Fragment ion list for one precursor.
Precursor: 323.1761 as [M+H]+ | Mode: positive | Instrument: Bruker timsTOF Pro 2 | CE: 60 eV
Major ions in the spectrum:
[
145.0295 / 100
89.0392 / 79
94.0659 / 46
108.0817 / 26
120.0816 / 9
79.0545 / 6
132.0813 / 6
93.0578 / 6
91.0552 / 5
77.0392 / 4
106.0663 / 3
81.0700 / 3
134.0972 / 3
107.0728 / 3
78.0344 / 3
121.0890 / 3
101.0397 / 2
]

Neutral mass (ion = [M+H]+): 323.1761 - 1.0073 = 322.1688 Da.
28 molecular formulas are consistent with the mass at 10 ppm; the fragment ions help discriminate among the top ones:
C13H22N8S 0.0 ppm, 100%
C20H22N2O2 +2.2 ppm, 100%
C15H23ClN6 +4.8 ppm, 100%
Tie-break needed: C20H22N2O2 = C13H22N8S on fragment coverage. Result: C20H22N2O2 (+2.2 ppm, RDBE 11).
Assign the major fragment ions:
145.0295 C9H5O2+, loss of C11H18N2
132.0813 C9H10N+, loss of C11H13NO2
120.0816 C8H10N+, loss of C12H13NO2
108.0817 C7H10N+, loss of C13H13NO2
94.0659 C6H8N+, loss of C14H15NO2
93.0578 C6H7N+, loss of C14H16NO2
91.0552 C7H7+, loss of C13H16N2O2
89.0392 C7H5+, loss of C13H18N2O2
79.0545 C6H7+, loss of C14H16N2O2
Substructures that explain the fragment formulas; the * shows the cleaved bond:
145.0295 *C(=O)c1cc2ccccc2o1
132.0813 *CCCC(*)c1cccn1C
120.0816 *CCC(*)c1cccn1C
108.0817 *CC(*)c1cccn1C
These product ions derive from Cn1cccc1C1CCCCCN1C(=O)c1cc2ccccc2o1, molecular formula C20H22N2O2.
